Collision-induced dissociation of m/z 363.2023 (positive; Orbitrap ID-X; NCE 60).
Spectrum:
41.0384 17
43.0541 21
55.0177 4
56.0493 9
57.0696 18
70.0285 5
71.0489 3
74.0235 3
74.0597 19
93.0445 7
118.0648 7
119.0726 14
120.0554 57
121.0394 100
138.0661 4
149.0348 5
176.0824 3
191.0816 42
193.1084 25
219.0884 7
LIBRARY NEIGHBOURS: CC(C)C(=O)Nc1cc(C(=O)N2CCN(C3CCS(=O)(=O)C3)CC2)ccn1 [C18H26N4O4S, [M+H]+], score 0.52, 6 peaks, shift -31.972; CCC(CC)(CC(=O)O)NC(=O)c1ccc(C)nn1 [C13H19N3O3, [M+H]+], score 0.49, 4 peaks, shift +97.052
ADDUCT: [M+H]+
FORMULA: C18H26N4O4
DIAGNOSTIC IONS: 57.0696 = butyl cation
RDBE: 8
SMILES: CC(C)C(=O)Nc1ncccc1C(=O)NC1CN(C(=O)OC(C)(C)C)C1
